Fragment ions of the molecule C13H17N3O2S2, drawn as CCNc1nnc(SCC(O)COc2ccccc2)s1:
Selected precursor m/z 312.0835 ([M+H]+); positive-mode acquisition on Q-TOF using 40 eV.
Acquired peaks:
big peaks, >30% at m/z 162.016 [C4H8N3S2+]	105.070 [C8H9+]	77.039 [C6H5+]	88.022.
mid-size peaks, 5-30% at m/z 79.055 [C6H7+]	98.072	103.033	128.028 [C4H6N3S+]	186.016 [C6H8N3S2+]	133.065 [C9H9O+]	107.050 [C7H7O+]	103.055 [C8H7+]	115.055 [C9H7+]	95.050 [C6H7O+]	101.017	133.984 [C2H4N3S2+]	91.055 [C7H7+].
small peaks, <5% at m/z 71.061.
CCS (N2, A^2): 175.7
